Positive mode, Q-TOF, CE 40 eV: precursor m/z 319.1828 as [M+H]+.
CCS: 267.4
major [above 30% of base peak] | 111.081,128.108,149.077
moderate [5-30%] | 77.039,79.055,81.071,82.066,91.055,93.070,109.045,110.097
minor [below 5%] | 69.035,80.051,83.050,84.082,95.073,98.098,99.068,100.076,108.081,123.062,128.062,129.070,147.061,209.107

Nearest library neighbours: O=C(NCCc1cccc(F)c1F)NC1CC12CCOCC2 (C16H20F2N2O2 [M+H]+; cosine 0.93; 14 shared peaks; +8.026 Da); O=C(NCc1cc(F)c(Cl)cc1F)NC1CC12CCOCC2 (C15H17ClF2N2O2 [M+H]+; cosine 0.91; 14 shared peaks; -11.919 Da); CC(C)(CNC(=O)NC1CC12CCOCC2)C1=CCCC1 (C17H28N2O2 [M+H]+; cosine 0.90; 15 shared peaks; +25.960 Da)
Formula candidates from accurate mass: C17H28ClFO2 (-2.1 ppm), C18H23FN2O2 (+3.7 ppm), C8H21F3N8O2 (+4.9 ppm), C17H31ClOS (-9.1 ppm), C13H26N4O3S (+9.3 ppm); 27 CHNOPSFCl formulas within 10 ppm
Top-ranked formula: C18H23FN2O2
rdbe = 8
Best-matching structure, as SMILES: O=C(NC1CC(c2ccccc2F)C1)NC1CC12CCOCC2
